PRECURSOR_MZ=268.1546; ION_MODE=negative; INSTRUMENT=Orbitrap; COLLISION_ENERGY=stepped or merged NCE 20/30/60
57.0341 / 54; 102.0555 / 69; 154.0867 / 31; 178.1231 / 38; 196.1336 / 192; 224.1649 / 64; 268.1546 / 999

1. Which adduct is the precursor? [M-H]-
2. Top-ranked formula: C14H23NO4
3. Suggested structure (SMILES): C1CN(C(=O)C(CC)OCC)CCC12CC2C(=O)O
